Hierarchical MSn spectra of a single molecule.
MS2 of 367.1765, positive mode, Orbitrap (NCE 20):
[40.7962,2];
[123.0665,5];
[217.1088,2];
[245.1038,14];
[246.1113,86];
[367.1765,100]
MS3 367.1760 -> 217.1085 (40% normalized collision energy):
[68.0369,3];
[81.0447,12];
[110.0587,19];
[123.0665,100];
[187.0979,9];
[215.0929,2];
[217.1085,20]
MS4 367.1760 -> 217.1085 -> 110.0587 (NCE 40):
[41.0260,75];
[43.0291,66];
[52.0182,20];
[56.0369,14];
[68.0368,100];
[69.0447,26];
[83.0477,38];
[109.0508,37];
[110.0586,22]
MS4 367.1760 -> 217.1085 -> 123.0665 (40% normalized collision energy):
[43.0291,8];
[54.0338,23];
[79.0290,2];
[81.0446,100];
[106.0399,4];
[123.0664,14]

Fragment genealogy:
C20H23N4O3+ -(C9H10O2)-> C11H13N4O+ -(C7H7O)-> C4H6N4+
C20H23N4O3+ -(C9H10O2)-> C11H13N4O+ -(C6H6O)-> C5H7N4+
adduct	[M+H]+
formula	C20H22N4O3
smiles	C(Oc1ccc(Cc2cnc(N)nc2N)cc1OC)c1ccc(OC)cc1
